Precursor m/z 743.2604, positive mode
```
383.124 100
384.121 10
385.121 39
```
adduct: [2M+Na]+
formula: C18H21ClN4O2
fragments: 383.124 C18H21ClN4NaO2+
instrument: Bruker timsTOF Pro 2
collision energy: 20 eV
ccs: 262.8
